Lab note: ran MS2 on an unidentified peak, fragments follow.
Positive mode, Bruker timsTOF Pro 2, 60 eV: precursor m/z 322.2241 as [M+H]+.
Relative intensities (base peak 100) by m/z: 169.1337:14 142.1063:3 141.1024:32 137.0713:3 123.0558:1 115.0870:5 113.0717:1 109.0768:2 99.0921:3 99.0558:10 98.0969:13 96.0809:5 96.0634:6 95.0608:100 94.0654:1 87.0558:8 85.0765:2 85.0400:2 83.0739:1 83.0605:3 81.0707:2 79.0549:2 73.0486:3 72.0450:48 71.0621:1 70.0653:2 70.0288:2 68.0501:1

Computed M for [M+H]+: 322.2241 - 1.0073 = 321.2168
How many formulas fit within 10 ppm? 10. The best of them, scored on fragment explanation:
C16H27N5O2 +1.1 ppm, 96%
C13H28FN5O3 -2.5 ppm, 58%
C14H26F3N5 +8.7 ppm, 96%
The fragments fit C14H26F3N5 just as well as C16H27N5O2, but the true formula is C16H27N5O2 (+1.1 ppm, RDBE 6).
With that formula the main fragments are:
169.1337 C9H17N2O+, loss of C7H11N3O
141.1024 C7H13N2O+, loss of C9H15N3O
115.0870 C5H11N2O+, loss of C11H17N3O
99.0558 C4H7N2O+, loss of C12H21N3O
98.0969 C6H12N+, loss of C10H16N4O2
96.0809 C6H10N+, loss of C10H18N4O2
95.0608 C5H7N2+, loss of C11H21N3O2
87.0558 C3H7N2O+, loss of C13H21N3O
72.0450 C3H6NO+, loss of C13H22N4O
Substructures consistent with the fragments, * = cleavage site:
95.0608 *Cc1cnn(C)c1
87.0558 *N(*)C(=O)N(C)C
72.0450 *C(=O)N(C)C
The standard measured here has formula C16H27N5O2 and structure CN(C)C(=O)N1CCN(C(=O)CCc2cnn(C)c2)C(C)(C)C1.
Exact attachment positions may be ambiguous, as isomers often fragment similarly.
